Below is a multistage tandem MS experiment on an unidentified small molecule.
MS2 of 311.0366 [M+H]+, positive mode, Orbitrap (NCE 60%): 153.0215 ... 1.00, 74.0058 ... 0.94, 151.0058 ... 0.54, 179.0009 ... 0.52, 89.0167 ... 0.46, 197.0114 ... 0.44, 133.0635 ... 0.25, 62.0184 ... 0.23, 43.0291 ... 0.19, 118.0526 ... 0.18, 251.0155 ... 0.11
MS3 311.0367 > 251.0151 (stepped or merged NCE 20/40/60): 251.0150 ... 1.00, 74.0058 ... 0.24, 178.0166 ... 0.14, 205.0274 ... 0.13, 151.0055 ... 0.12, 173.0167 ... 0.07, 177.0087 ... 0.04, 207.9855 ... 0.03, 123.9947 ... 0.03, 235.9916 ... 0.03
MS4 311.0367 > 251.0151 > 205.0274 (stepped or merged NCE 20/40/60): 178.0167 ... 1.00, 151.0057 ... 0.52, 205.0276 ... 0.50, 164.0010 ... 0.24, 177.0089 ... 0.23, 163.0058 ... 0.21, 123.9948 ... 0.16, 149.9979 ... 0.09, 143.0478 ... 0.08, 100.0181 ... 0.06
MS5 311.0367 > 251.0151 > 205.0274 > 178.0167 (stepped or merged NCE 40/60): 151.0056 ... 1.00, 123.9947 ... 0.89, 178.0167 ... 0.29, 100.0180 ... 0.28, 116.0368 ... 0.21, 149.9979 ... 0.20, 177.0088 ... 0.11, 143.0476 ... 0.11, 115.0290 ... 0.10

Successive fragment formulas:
C12H12ClN4O2S+ -(C2H4O2)-> C10H8ClN4S+ -(CH2S)-> C9H6ClN4+ -(CHN)-> C8H5ClN3+
Formula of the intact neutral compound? C12H11ClN4O2S. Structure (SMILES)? CSc1nc(=O)c(-c2cc(Cl)ccc2NC(C)=O)n[nH]1.
